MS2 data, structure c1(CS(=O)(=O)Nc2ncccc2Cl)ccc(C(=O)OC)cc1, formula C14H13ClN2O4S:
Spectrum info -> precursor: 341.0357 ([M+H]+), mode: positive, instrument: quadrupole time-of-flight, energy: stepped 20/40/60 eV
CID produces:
Dominant [30-100%]: 121.0649 [C8H9O+] / 149.0600 [C9H9O2+]
Intermediate [5-30%]: 77.0386 [C6H5+] / 90.0465 [C7H6+] / 91.0542 [C7H7+] / 118.0417 / 277.0742
CCS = 166.2
